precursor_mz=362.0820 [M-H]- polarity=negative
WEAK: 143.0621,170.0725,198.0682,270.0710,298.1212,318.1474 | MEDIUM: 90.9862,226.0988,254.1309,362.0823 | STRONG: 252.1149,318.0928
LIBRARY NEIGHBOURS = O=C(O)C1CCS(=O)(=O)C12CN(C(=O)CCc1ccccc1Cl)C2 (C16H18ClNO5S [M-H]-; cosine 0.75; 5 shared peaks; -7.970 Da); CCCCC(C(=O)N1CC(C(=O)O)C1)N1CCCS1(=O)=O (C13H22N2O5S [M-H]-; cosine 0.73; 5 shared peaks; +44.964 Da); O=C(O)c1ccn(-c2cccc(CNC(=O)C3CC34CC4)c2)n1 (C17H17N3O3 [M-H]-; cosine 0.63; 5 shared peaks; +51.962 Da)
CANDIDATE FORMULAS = C14H11F2N7O3 (+0.4 ppm), C16H17N3O5S (+1.1 ppm), C17H19ClN3O2P (-2.9 ppm); 108 CHNOPSFCl formulas within 10 ppm
FORMULA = C16H17N3O5S
GROUPS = carboxylic acid; amide; sulfone; benzene ring; pyrazole
NAME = 1-(3-{[(1,1-dioxo-1lambda6-thiolan-3-yl)formamido]methyl}phenyl)-1H-pyrazole-3-carboxylic acid
SMILES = c1cn(-c2cccc(CNC(=O)C3CCS(=O)(=O)C3)c2)nc1C(=O)O
INSTRUMENT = Bruker timsTOF Pro 2
COLLISION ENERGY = stepped 20/40/60 eV
CCS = 194.0
